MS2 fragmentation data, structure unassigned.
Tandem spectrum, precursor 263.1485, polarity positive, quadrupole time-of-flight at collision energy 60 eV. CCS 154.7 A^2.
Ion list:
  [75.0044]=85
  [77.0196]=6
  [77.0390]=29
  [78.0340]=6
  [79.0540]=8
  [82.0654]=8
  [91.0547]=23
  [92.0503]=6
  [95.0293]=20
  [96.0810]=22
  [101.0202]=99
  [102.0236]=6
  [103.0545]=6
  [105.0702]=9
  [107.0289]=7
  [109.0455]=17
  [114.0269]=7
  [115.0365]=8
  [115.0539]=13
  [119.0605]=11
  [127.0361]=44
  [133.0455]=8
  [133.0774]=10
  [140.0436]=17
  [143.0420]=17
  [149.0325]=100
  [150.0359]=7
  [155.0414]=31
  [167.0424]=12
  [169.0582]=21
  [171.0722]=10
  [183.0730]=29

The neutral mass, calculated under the [M+H]+ assumption, is 263.1485 - 1.0073 = 262.1412 Da.
We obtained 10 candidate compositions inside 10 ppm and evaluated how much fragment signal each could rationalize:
C11H17F3N4 +2.6 ppm, 77%
C9H14N10 +3.6 ppm, 44%
C13H18N4O2 -6.7 ppm, 21%
C8H18N6O4 +8.7 ppm, 35%
Second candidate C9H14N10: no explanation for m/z 143.0420. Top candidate C11H17F3N4: C6H5F2N2+.
We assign C11H17F3N4, which fits the MS/MS peaks best (+2.6 ppm; RDBE = 4).
What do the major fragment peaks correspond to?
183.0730 C9H9F2N2+, loss of C2H9FN2
169.0582 C8H7F2N2+, loss of C3H11FN2
155.0414 C7H5F2N2+, loss of C4H13FN2
149.0325 C5H4F3N2+, loss of C6H14N2
96.0810 C6H10N+, loss of C5H8F3N3
91.0547 C7H7+, loss of C4H11F3N4
77.0390 C6H5+, loss of C5H13F3N4
Pieces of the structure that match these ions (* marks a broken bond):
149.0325 *C(*)c1cc(C(F)(F)F)[nH]n1
96.0810 *CN1CCCC(*)C1
Match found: C11H17F3N4 / NCCN1CCCC(c2cc(C(F)(F)F)[nH]n2)C1
Configuration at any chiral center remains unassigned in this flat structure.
